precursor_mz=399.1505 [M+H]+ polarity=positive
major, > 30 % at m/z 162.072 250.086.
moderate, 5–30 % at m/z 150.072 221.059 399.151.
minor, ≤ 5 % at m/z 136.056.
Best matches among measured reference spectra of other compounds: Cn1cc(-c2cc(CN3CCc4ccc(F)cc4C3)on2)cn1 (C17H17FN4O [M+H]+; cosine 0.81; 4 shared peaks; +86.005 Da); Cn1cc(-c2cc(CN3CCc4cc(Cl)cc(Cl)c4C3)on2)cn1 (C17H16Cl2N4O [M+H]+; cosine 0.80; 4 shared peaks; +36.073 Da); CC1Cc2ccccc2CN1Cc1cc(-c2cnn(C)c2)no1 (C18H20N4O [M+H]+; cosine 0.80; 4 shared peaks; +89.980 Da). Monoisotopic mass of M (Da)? 398.1418. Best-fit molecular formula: C20H19F5N2O. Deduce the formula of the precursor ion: C20H20F5N2O+. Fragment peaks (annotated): 250.086 C11H12F4NO+, 221.059 C10H9F4O+, 162.072 C10H9FN+, 150.072 C9H9FN+. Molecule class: Indoles and derivatives / Tryptamines and derivatives. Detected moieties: secondary amine; benzene ring; indole; aryl fluoride. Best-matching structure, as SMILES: Fc1ccc2c(CCNCc3cccc(OCC(F)(F)C(F)F)c3)c[nH]c2c1. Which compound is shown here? Idalopirdine. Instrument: Orbitrap ID-X. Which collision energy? NCE 20.
